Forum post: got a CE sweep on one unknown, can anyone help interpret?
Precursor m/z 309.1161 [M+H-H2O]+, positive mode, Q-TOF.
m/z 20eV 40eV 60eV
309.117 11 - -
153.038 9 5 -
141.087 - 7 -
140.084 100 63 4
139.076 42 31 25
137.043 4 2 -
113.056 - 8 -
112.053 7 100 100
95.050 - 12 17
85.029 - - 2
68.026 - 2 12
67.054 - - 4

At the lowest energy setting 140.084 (C8H12O2+) is the base peak; at the highest, 112.053 (C6H8O2+) is.
Main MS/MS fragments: 140.084 C8H12O2+, 139.076 C8H11O2+, 112.053 C6H8O2+, 95.050 C6H7O+, 68.026 C4H4O+. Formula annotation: C16H22O5S. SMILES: C1CCCC1(C(=O)OCCO)S(=O)(=O)c1ccc(C)c(C)c1.
